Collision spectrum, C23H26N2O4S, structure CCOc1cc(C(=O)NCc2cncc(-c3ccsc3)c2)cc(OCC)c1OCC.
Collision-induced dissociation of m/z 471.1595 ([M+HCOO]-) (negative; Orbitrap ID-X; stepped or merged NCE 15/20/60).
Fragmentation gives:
large: 44.998	425.154 [C23H25N2O4S-]
medium: 151.039	152.047	167.034	180.078 [C10H12O3-]	208.073 [C11H12O4-]
small: 139.003	153.055	169.050	215.028 [C11H7N2OS-]	338.036
